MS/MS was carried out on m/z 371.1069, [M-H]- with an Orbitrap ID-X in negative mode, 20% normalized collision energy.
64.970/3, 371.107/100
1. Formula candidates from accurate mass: C19H20N2O4S (-0.5 ppm), C12H23ClFN4O4P (+3.3 ppm), C9H22Cl2N10S (+4.1 ppm), C20H16N6S (-4.1 ppm); 69 CHNOPSFCl formulas within 5 ppm
2. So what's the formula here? C19H20N2O4S
3. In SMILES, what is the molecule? COc1ccc(CNS(=O)(=O)c2ccc(-c3c(C)noc3C)cc2)cc1
4. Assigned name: 4-(3,5-DIMETHYL-1,2-OXAZOL-4-YL)-N-[(4-METHOXYPHENYL)METHYL]BENZENE-1-SULFONAMIDE
